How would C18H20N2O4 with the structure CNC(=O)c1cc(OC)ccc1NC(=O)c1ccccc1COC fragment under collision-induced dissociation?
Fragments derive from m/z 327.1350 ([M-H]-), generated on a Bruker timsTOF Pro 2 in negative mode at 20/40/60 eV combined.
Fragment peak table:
Big peaks [above 30% of base peak]: m/z 327.1352
Mid-size peaks [5-30%]: m/z 312.1121	297.0880	238.0874	223.0635	222.0559	212.0719	150.0563
